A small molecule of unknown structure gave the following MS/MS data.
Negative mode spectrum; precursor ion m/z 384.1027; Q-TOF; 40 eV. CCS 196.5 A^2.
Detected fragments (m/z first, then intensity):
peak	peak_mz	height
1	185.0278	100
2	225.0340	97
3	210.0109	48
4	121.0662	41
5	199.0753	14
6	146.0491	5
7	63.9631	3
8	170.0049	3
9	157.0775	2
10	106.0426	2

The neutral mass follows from [M-H]- as 384.1027 + 1.0073 = 385.1100 Da.
formula_candidates=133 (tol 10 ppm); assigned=C19H19N3O4S; error=+0.9 ppm; rdbe=12
My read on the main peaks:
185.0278 C8H9O3S-, loss of C11H9N3O
146.0491 C8H6N2O-, loss of C11H12NO3S
121.0662 C8H9O-, loss of C11H9N3O3S
63.9631 O2S-, loss of C19H18N3O2
Fragment-to-structure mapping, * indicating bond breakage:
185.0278 *S(=O)(=O)c1ccc(OC)cc1C
121.0662 *c1ccc(OC)cc1C
In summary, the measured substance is COc1ccc(S(=O)(=O)Nc2nnc(-c3ccc4c(c3)CCC4)o2)c(C)c1, of composition C19H19N3O4S.
